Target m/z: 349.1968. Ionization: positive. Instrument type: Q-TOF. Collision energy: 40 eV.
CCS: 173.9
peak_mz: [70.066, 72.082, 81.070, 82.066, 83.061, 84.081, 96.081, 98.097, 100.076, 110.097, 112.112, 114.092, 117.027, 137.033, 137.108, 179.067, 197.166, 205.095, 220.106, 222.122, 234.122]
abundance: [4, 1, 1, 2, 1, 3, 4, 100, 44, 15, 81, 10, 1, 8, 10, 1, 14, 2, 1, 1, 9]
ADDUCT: [M+H]+
FORMULA: C14H23F3N6O
SMILES: FC(F)(F)Cn1nnnc1CN1CCCCC1CN1CCOCC1
NAME: 4-[(1-{[1-(2,2,2-trifluoroethyl)-1H-1,2,3,4-tetrazol-5-yl]methyl}piperidin-2-yl)methyl]morpholine
